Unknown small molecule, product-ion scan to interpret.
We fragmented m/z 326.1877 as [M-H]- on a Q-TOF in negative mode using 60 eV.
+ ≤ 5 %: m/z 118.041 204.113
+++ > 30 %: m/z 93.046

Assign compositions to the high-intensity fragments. 204.113 C11H14N3O-, 93.046 C5H5N2-
Identify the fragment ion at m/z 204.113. C11H14N3O-
Elemental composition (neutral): C19H25N3O2
Functional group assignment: amide; pyridine; piperidine
Structure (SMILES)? O=C(Nc1ccncc1)C1CCN(C(=O)C2C3CCCCC32)CC1
